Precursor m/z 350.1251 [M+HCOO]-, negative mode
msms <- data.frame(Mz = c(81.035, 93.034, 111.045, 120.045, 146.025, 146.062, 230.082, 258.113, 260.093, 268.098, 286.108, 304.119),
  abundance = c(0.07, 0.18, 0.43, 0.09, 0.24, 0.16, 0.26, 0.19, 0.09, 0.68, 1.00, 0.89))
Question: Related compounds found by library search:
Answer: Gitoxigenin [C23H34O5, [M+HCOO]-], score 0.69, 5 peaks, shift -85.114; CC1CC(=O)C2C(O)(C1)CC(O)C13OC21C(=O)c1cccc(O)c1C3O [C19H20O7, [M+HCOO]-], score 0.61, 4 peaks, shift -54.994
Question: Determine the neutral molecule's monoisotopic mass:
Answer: 305.1263
Question: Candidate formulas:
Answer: C8H21ClFN5O4 (+0.9 ppm), C16H19NO5 (+1.9 ppm), C10H20N5O4P (+5.3 ppm); 30 CHNOPSFCl formulas within 10 ppm
Question: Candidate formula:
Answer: C16H19NO5
Question: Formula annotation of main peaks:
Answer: 304.119 C16H18NO5-; 286.108 C16H16NO4-; 268.098 C16H14NO3-
Question: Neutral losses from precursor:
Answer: CH2O2 (formic acid from the adduct) to 304.119
Question: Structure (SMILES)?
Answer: O=C(NC1CCOc2ccccc21)C1=CC(O)C(O)C(O)C1
Question: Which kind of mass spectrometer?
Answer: Bruker timsTOF Pro 2
Question: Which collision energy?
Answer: 20/40/60 eV combined
Question: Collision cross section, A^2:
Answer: 180.2
